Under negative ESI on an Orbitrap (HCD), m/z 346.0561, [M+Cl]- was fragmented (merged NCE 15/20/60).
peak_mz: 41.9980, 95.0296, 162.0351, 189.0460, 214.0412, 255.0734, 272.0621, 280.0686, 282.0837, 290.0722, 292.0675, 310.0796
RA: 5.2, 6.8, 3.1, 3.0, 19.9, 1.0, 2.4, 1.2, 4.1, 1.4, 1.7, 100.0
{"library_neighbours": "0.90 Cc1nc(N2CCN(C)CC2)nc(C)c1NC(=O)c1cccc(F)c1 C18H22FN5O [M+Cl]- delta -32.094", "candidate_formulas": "C10H19FN3O3PS (-0.6 ppm), C17H11F2N3O (-1.0 ppm), C9H15F2N5O3S (+1.1 ppm), C7H17F3N3O5P (+2.9 ppm), C12H11F6N3 (+3.2 ppm); 28 CHNOPSFCl formulas within 5 ppm", "formula": "C17H11F2N3O", "smiles": "O=C(Nc1cnc(-c2ccc(F)cc2)nc1)c1ccc(F)cc1"}
